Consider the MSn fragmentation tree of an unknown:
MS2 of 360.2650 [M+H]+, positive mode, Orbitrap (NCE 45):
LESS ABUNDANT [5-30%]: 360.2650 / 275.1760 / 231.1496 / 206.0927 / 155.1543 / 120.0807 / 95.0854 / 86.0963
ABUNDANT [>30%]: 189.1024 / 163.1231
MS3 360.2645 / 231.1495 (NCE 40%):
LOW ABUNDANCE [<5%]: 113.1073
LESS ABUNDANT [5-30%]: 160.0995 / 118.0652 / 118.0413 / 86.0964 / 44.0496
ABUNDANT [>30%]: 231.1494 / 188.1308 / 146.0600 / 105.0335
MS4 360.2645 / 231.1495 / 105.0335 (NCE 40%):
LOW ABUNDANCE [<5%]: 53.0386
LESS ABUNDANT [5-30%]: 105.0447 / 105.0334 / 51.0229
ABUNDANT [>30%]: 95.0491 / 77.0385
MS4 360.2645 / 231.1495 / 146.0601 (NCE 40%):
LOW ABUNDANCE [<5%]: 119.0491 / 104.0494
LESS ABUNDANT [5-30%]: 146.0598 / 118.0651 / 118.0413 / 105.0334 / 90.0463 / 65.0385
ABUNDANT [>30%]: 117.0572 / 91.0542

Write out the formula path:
C21H34N3O2+, minus C7H15NO gives C14H19N2O+, minus C7H14N2 gives C7H5O+
C21H34N3O2+, minus C7H15NO gives C14H19N2O+, minus C5H11N gives C9H8NO+
- Empirical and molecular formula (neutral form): C21H33N3O2
- Assigned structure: C(NC(=O)c1ccc(N2CCN(C(C)C)CC2)cc1)C1CCCCC1O
